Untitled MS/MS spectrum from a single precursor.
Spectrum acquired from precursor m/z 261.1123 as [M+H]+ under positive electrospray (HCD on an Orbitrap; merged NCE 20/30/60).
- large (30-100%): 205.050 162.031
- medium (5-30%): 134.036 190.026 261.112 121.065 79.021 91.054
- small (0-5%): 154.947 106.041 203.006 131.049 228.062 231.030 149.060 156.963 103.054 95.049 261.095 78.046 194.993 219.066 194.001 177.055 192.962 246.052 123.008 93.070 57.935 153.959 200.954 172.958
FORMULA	C15H16O4
NP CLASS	Shikimates and Phenylpropanoids > Coumarins > Simple coumarins
SMILES	COc1cc2ccc(=O)oc2c(CC=C(C)C)c1O
NAME	Cedrelopsin
MAIN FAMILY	Rutaceae
